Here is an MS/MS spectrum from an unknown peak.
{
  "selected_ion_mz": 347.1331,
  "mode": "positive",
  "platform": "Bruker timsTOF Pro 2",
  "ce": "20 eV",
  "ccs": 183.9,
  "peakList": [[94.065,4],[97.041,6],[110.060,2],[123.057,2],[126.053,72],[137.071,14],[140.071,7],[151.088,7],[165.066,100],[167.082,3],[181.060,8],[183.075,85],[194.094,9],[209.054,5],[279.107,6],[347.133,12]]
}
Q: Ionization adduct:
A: [M+H]+
Q: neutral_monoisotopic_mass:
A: 346.1253
Q: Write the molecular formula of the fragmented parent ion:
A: C14H18F3N4O3+
Q: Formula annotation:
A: C14H17F3N4O3
Q: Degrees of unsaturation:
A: 7
Q: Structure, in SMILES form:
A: Cc1noc(C2CC2)c1NC(=O)N1CC(=O)N(CCC(F)(F)F)C1
